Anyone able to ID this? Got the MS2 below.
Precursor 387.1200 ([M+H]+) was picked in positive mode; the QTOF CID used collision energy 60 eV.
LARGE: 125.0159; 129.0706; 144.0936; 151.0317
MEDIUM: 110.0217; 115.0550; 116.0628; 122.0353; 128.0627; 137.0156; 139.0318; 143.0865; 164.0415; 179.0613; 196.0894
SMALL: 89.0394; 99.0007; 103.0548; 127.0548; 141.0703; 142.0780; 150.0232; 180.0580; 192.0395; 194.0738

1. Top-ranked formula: C17H18ClF3N4O
2. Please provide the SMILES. O=C(Nc1cnn(CC(F)(F)F)c1)N1CCC(c2cccc(Cl)c2)CC1
3. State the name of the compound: 4-(3-chlorophenyl)-N-[1-(2,2,2-trifluoroethyl)-1H-pyrazol-4-yl]piperidine-1-carboxamide
